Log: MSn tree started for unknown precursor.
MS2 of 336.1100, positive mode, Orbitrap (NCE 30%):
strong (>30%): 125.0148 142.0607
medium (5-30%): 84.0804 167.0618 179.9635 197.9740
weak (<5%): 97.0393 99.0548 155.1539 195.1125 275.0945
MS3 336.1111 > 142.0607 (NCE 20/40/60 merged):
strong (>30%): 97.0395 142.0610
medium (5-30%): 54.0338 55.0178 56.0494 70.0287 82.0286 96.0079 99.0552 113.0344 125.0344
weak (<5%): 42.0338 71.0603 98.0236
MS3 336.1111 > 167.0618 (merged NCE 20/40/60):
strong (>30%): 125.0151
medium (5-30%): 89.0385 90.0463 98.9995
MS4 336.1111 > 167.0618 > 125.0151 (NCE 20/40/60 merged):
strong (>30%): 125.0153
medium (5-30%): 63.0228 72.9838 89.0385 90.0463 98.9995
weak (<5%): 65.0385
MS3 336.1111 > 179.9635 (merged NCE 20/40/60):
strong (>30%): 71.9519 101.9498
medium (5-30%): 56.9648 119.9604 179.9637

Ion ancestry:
C16H19ClN3O3+ -(C11H11ClO)-> C5H8N3O2+
C16H19ClN3O3+ -(C6H7N3O3)-> C10H12Cl+ -(C3H6)-> C7H6Cl+
ADDUCT	[M+H]+
FORMULA	C16H18ClN3O3
SMILES	CCCC(C(=O)NCc1cc(=O)[nH]c(=O)[nH]1)c1ccc(Cl)cc1
